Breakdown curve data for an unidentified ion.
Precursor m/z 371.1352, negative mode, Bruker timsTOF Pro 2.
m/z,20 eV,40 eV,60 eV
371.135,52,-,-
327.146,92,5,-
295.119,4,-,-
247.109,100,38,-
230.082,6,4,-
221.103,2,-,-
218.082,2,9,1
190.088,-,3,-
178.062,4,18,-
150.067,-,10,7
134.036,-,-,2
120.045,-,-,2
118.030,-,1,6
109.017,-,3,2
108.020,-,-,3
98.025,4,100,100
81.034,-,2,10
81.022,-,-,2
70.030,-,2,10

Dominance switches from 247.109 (C13H15N2O3-) to 98.025 (C4H4NO2-) across the collision energy range.
Q: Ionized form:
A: [M-H]-
Q: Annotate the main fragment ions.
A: 327.146 C17H19N4O3-; 247.109 C13H15N2O3-; 178.062 C8H8N3O2-; 98.025 C4H4NO2-; 70.030 C3H4NO-
Q: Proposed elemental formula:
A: C18H20N4O5
Q: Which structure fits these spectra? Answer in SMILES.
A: c1cc(CN2CC(C(=O)Nc3ccn(CC(=O)O)n3)CC2=O)ccc1OC
